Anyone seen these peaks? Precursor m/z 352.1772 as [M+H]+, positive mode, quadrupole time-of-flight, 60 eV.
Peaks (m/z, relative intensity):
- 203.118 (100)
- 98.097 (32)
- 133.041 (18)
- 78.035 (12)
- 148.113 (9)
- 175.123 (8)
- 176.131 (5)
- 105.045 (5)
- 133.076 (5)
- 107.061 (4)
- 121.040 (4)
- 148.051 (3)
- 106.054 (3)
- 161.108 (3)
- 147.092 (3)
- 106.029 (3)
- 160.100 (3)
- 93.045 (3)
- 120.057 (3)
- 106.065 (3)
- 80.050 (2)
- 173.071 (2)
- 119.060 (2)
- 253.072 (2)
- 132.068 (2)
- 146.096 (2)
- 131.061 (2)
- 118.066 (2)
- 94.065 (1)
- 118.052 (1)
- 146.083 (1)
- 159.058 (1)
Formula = C19H21N5O2
Smiles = CC1CCN(c2ccc(C(=O)N3CC(=O)Nc4cnccc43)cn2)CC1
